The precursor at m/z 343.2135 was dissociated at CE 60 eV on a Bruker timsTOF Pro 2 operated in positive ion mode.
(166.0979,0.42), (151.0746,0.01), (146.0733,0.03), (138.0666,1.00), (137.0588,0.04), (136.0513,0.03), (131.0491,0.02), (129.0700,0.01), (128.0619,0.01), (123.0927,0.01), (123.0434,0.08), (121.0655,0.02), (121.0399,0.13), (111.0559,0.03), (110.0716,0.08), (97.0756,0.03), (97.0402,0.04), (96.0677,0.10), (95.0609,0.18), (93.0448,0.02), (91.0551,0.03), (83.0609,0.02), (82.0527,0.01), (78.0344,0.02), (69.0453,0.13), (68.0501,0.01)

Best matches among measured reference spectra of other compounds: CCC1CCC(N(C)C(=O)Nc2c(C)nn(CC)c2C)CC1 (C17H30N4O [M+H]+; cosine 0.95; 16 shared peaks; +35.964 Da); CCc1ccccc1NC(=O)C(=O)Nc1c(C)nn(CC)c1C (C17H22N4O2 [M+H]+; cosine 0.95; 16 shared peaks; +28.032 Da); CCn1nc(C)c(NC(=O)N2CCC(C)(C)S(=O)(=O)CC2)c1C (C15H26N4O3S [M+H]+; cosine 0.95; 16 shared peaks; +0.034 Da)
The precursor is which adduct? [M+H]+
Formula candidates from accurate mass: C11H28ClFN8O (+1.1 ppm), C19H26N4O2 (+1.9 ppm), C19H31FO2S (+9.8 ppm); 35 CHNOPSFCl formulas within 10 ppm
What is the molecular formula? C19H26N4O2
Identify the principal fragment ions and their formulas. 166.0979 C8H12N3O+; 138.0666 C6H8N3O+; 121.0399 C6H5N2O+; 95.0609 C5H7N2+; 69.0453 C3H5N2+
Present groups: methoxy; urea; benzene ring; pyrrolidine; pyrazole
Report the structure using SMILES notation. c1cc(C2CCN(C(=O)Nc3c(C)nn(CC)c3C)C2)ccc1OC
